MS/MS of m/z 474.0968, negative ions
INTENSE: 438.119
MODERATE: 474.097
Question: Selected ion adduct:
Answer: [M+Cl]-
Question: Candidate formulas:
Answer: C21H21ClF3N3O2 (-0.1 ppm), C15H29Cl2F2N3O3S (-0.2 ppm), C16H33Cl2FNO3PS (-1.3 ppm), C11H21F4N7O5S (+3.0 ppm); 117 CHNOPSFCl formulas within 5 ppm
Question: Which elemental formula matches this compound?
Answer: C21H21ClF3N3O2
Question: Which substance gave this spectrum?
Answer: CCR2 antagonist 4
Question: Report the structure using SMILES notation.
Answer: O=C(CNC(=O)c1cccc(C(F)(F)F)c1)NC1CCN(Cc2ccc(Cl)cc2)C1
Question: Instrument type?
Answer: Orbitrap ID-X
Question: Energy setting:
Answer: 20% (normalized)
